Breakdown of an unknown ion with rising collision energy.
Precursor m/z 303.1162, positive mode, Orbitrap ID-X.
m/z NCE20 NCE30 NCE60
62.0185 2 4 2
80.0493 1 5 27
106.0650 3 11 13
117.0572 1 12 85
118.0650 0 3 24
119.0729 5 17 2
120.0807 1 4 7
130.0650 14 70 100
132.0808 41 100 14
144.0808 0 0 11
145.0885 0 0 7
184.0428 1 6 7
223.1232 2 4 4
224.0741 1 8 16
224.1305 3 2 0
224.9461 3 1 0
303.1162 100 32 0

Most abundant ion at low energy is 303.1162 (C16H19N2O2S+); at high energy it is 130.0650 (C9H8N+).
{"adduct": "[M+H]+", "fragments": "224.0741 C11H14NO2S+, 144.0808 C10H10N+, 132.0808 C9H10N+, 130.0650 C9H8N+, 119.0729 C8H9N+, 118.0650 C8H8N+, 117.0572 C8H7N+, 106.0650 C7H8N+", "formula": "C16H18N2O2S", "smiles": "CS(=O)(=O)c1ccccc1N1CCCC1c1cccnc1"}
